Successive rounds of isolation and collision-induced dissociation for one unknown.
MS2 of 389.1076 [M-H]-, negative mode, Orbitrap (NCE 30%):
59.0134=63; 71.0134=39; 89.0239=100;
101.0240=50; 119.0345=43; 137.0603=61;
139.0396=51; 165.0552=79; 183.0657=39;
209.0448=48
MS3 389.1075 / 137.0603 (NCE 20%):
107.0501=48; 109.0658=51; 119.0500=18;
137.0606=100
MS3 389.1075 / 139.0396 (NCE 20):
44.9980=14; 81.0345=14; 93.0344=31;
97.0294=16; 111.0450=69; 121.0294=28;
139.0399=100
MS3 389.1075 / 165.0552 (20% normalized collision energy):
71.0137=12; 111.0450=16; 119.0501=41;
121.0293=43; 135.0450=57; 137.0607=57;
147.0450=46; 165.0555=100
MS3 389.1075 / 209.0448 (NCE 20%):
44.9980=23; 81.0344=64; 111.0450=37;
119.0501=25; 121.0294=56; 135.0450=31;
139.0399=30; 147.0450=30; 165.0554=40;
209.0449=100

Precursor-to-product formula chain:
C16H21O11-, minus C8H12O9 gives C8H9O2-
C16H21O11-, minus C9H14O8 gives C7H7O3-
C16H21O11-, minus C7H12O8 gives C9H9O3-
C16H21O11-, minus C6H12O6 gives C10H9O5-
Top-ranked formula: C16H22O11
Anyone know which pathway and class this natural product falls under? Terpenoids > Monoterpenoids > Iridoids monoterpenoids
State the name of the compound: Deacetylasperulosidic acid
Structure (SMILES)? O=C(O)C1=COC(OC2OC(CO)C(O)C(O)C2O)C2C(CO)=CC(O)C12
Family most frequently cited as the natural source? Rubiaceae
